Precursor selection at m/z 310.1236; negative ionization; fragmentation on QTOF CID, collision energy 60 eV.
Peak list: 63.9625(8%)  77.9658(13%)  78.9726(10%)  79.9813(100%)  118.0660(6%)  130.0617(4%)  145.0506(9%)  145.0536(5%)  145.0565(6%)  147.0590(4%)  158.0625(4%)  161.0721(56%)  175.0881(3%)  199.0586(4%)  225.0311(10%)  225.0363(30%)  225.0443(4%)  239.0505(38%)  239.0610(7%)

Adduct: [M-H]-
Formula: C14H21N3O3S
Smiles: O=S(N)(=O)c1cc(C)c(C)c(NC(=O)CN(C)C2CC2)c1
